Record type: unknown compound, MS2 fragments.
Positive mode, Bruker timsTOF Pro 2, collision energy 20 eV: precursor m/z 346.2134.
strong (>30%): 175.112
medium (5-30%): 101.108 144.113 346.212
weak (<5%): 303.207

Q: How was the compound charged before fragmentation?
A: [M+H]+
Q: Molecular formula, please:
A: C19H27N3O3
Q: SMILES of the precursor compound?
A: C1CN(C(N)=O)CCN(C(=O)C2(c3ccc(OC)cc3)CCCC2)C1
